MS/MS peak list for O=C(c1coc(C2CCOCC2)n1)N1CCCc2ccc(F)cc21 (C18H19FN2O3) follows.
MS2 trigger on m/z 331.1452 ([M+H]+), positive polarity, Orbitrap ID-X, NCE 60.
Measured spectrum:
67.054	74
79.054	52
94.065	100
96.080	48
106.065	56
122.060	60
150.055	79
152.070	49
